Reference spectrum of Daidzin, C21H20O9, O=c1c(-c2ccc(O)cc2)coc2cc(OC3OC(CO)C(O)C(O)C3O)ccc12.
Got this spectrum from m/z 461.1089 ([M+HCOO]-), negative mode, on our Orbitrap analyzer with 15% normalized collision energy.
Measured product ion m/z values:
• 44.9979 — 86
• 253.0496 — 1000
• 415.1019 — 298
• 461.1070 — 29
